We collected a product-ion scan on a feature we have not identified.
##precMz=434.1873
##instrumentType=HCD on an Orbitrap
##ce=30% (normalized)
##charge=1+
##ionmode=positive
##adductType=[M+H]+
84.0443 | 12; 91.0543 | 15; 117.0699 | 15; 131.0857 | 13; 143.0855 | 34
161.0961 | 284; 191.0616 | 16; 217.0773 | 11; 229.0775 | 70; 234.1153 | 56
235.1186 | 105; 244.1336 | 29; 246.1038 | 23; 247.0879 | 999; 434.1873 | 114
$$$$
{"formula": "C25H24FN3O3", "smiles": "O=C(N1CC(n2nc(-c3cccc(F)c3)ccc2=O)C1)C1(c2ccccc2)CCOCC1"}
